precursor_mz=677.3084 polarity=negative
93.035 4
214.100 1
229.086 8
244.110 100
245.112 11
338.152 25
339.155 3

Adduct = [2M-H]-
Formula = C19H21N3O3
Smiles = O=C(NC(C)COc1ccccc1)c1ccc2c(c1)NC(=O)CN2C
Instrument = Bruker timsTOF Pro 2
Collision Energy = 60 eV
Ccs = 274.0
